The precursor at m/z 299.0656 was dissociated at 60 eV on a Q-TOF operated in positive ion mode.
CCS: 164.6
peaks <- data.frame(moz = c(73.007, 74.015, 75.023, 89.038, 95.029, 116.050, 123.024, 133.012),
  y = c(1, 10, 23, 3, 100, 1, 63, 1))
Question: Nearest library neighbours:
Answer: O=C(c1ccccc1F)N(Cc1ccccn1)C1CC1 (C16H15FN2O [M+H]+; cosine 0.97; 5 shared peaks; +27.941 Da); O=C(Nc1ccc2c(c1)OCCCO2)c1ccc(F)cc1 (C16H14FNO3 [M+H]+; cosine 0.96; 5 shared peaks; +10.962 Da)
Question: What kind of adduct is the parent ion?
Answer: [M+H]+
Question: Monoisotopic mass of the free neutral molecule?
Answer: 298.0576
Question: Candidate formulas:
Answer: C16H11FN2OS (+2.4 ppm), C18H9F3O (-7.5 ppm), C11H14N4O2S2 (+8.4 ppm); 64 CHNOPSFCl formulas within 10 ppm
Question: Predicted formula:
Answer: C16H11FN2OS
Question: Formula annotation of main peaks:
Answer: 123.024 C7H4FO+; 95.029 C6H4F+; 75.023 C6H3+
Question: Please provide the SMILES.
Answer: O=C(Nc1nc(-c2ccccc2)cs1)c1ccccc1F
Question: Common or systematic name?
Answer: 2-fluoro-N-(4-phenyl-1,3-thiazol-2-yl)benzamide
